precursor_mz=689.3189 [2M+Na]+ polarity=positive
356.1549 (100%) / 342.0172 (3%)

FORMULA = C18H21F2N3O
INSTRUMENT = Bruker timsTOF Pro 2
COLLISION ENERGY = 40 eV
CCS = 239.1
